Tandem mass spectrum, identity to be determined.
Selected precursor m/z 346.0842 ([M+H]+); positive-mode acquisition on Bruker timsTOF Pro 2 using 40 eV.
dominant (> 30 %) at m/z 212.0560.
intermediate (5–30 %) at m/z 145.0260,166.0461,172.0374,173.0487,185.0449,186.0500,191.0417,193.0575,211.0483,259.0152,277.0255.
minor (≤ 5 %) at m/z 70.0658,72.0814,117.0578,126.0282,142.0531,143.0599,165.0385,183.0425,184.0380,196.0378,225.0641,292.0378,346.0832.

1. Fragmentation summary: 277.0255 C10H8F3N2O2S+; 259.0152 C10H6F3N2OS+; 211.0483 C10H6F3N2+; 193.0575 C10H7F2N2+; 191.0417 C10H5F2N2+
2. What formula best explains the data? C14H14F3N3O2S
3. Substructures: sulfonamide, benzene ring, pyrazole, trifluoromethyl
4. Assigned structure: CC1(NS(=O)(=O)c2cnn(-c3cccc(C(F)(F)F)c3)c2)CC1
